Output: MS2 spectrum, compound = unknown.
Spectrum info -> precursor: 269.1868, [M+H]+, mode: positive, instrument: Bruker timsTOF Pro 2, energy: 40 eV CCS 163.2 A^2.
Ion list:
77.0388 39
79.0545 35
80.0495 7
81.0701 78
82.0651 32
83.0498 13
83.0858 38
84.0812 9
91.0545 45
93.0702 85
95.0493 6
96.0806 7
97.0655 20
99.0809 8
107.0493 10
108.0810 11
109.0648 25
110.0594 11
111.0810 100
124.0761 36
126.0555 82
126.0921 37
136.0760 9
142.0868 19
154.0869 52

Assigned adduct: [M+H]+. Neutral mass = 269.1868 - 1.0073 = 268.1795 Da.
10 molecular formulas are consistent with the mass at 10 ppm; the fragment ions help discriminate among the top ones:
C7H24N8OS +0.5 ppm, 16%
C14H24N2O3 +3.1 ppm, 99%
C12H21FN6 -6.2 ppm, 49%
The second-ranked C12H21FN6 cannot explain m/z 126.0555, whereas C14H24N2O3 assigns it as C6H8NO2+.
Top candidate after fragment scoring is C14H24N2O3 at +3.1 ppm with RDBE 4.
My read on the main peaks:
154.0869 C8H12NO2+, loss of C6H13NO
126.0921 C7H12NO+, loss of C7H13NO2
126.0555 C6H8NO2+, loss of C8H17NO
111.0810 C7H11O+, loss of C7H14N2O2
93.0702 C7H9+, loss of C7H16N2O3
91.0545 C7H7+, loss of C7H18N2O3
83.0858 C6H11+, loss of C8H14N2O3
81.0701 C6H9+, loss of C8H16N2O3
77.0388 C6H5+, loss of C8H20N2O3
The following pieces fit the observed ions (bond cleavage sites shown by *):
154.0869 *C(=O)N1CCC2(CCOC2)C1
126.0921 *N1CCC2(CCOC2)C1
126.0555 *OCC1CCN(C(*)=O)C1
111.0810 *CCC1(C*)CCOC1
Formula C14H24N2O3 - structure COCC1CCN(C(=O)N2CCC3(CCOC3)C2)C1.
